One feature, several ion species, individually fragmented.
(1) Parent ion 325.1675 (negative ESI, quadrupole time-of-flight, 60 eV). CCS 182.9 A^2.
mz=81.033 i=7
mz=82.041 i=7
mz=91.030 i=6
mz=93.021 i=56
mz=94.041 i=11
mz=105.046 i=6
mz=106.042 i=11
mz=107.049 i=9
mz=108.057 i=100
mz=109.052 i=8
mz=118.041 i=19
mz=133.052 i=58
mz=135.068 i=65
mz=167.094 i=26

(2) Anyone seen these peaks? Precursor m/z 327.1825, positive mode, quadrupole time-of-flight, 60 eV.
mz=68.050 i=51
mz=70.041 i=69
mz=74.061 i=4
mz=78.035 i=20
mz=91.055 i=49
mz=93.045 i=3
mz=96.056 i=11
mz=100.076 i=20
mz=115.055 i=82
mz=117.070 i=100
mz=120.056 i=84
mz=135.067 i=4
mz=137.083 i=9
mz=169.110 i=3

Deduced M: 326.1748 from 325.1675 as [M-H]-; 326.1752 from 327.1825 as [M+H]+.
1. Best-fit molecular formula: C18H22N4O2
2. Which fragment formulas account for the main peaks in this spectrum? from the [M-H]- precursor, 167.094 C7H11N4O-; 135.068 C6H7N4-; 133.052 C6H5N4-; 108.057 C5H6N3-; 93.021 C3HN4-
3. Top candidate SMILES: COC1CC(c2ncn[nH]2)N(C(=O)CCC=Cc2ccccc2)C1
4. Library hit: 1-[(2S,4R)-4-methoxy-2-(1H-1,2,4-triazol-5-yl)pyrrolidin-1-yl]-5-phenylpent-4-en-1-one
